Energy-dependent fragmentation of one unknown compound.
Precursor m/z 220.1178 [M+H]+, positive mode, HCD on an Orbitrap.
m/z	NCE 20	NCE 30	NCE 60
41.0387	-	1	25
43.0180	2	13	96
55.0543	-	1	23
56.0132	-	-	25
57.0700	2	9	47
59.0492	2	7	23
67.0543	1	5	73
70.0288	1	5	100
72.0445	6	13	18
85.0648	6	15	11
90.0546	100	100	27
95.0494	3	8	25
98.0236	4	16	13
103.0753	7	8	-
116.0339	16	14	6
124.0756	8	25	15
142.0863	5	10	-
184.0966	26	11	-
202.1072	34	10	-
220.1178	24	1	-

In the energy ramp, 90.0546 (C3H8NO2+) starts as the base peak and 70.0288 (C3H4NO+) ends as it.
Question: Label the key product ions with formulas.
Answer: 202.1072 C9H16NO4+, 184.0966 C9H14NO3+, 124.0756 C7H10NO+, 116.0339 C4H6NO3+, 98.0236 C4H4NO2+, 95.0494 C6H7O+, 90.0546 C3H8NO2+, 85.0648 C5H9O+
Question: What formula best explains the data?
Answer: C9H17NO5
Question: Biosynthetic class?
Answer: Amino acids and Peptides; Small peptides
Question: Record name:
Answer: pantothenic acid
Question: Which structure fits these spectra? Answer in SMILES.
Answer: CC(C)(CO)C(O)C(=O)NCCC(=O)O
Question: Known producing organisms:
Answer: Caenorhabditis elegans
